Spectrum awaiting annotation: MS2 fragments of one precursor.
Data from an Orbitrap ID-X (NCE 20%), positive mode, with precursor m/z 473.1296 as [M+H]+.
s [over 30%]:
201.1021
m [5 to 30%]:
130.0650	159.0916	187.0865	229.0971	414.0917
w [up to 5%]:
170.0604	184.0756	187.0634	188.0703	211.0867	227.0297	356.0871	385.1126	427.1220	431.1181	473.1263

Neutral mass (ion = [M+H]+): 473.1296 - 1.0073 = 472.1223 Da.
Candidates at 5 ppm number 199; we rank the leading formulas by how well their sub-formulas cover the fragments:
C30H17FN2O3 0.0 ppm, 100%
C16H21ClN8O7 +0.3 ppm, 100%
C22H18F6N2O3 +0.3 ppm, 99%
Tied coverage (C22H18F6N2O3 / C30H17FN2O3). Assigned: C22H18F6N2O3 | +0.3 ppm | RDBE 12
The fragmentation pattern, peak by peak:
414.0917 C20H14F6NO2+, loss of C2H5NO
229.0971 C13H13N2O2+, loss of C9H6F6O
201.1021 C12H13N2O+, loss of C10H6F6O2
159.0916 C10H11N2+, loss of C12H8F6O3; tryptophan immonium
130.0650 C9H8N+, loss of C13H11F6NO3; indolylmethyl (quinolinium)
Assigned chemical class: Amino acids, peptides, and analogues
Record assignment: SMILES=O=C(OCc1cc(C(F)(F)F)cc(C(F)(F)F)c1)C(Cc1c[nH]c2ccccc12)NC(C)=O; formula=C22H18F6N2O3
